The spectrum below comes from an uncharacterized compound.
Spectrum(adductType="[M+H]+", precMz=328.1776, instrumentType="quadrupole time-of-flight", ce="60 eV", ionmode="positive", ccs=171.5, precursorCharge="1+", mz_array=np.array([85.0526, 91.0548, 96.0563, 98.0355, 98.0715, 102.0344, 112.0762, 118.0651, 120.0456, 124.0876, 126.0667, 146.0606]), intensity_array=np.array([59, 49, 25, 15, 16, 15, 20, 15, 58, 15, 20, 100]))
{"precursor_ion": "C17H22N5O2+", "formula": "C17H21N5O2", "rdbe": "10", "groups": "tertiary amine, nitrile, benzene ring, morpholine", "smiles": "CCn1cnnc1C1CN(CCOc2ccccc2C#N)CCO1"}
